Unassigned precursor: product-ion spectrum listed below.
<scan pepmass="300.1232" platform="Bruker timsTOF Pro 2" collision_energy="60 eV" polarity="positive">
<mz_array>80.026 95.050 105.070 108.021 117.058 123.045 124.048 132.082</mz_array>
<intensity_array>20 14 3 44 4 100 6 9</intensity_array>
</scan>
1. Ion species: [M+H]+
2. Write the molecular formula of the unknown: C17H17NO4
3. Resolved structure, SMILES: CCc1occc1C(=O)N1CCc2ccccc2C1C(=O)O
4. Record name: 2-(2-ethylfuran-3-carbonyl)-1,2,3,4-tetrahydroisoquinoline-1-carboxylic acid
